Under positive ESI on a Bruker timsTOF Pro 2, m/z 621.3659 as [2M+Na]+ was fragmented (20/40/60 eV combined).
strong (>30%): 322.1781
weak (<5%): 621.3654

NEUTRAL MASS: 299.1885
FORMULA: C19H25NO2
